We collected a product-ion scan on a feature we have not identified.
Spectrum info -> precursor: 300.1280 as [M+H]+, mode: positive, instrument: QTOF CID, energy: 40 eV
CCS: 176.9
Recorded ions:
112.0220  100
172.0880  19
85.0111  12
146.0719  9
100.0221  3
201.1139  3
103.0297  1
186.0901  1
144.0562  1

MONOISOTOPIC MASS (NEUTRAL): 299.1205
Precursor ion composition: C15H18N5S+
Fragment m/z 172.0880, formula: C10H10N3+
Empirical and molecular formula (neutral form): C15H17N5S
Double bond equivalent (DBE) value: 10
Molecular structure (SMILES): Cc1ncsc1CN1CCN(c2ccc(C#N)cn2)CC1
Q: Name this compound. 6-{4-[(4-methyl-1,3-thiazol-5-yl)methyl]piperazin-1-yl}pyridine-3-carbonitrile
